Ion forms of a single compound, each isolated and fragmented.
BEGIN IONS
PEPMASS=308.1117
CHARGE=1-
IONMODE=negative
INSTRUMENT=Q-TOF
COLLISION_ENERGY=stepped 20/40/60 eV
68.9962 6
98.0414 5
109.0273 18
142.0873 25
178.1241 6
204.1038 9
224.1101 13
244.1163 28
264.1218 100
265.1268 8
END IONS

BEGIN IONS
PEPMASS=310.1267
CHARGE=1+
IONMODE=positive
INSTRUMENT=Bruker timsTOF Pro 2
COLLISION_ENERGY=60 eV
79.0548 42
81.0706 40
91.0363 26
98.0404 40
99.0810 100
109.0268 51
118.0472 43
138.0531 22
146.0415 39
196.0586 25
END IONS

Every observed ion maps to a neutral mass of 309.1190 from 308.1117 as [M-H]-, 309.1194 from 310.1267 as [M+H]+.
State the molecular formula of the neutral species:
C13H18F3NO4
Write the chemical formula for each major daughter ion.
from the [M-H]- precursor, 264.1218 C12H17F3NO2-; 178.1241 C11H16NO-; 142.0873 C7H12NO2-; 109.0273 C4H4F3-; 68.9962 CF3-
Putative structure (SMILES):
CC1(C(=O)N2CCC(C(=O)O)(C(F)(F)F)C2)CCCOC1
Record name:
1-(3-methyloxane-3-carbonyl)-3-(trifluoromethyl)pyrrolidine-3-carboxylic acid
